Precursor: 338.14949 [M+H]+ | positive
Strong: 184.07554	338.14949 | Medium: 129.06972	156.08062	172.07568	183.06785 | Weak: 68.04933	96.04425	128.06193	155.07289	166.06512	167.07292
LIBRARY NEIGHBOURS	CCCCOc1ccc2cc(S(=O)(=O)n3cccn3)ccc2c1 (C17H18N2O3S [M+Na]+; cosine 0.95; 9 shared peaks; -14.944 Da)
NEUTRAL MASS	337.1426
FORMULA	C19H19N3O3
FRAGMENTS	184.07554 C12H10NO+, 183.06785 C12H9NO+, 172.07568 C11H10NO+, 166.06512 C12H8N+, 156.08062 C11H10N+
SMILES	Cc1noc(C)c1CC(=O)NCc1cccnc1Oc1ccccc1
NAME	2-(3,5-DIMETHYL-1,2-OXAZOL-4-YL)-N-[(2-PHENOXYPYRIDIN-3-YL)METHYL]ACETAMIDE
INSTRUMENT	Orbitrap ID-X
COLLISION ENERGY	NCE 20/30/60 merged
